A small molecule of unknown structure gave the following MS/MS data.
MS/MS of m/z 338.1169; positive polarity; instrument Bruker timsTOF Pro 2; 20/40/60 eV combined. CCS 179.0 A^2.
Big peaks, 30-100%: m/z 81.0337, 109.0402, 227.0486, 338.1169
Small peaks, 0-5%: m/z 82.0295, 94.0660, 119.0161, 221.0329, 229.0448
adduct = [M+H]+
formula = C15H19N3O4S
smiles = Cc1c(C(=O)N(C)Cc2ccoc2)cnn1C1CCS(=O)(=O)C1
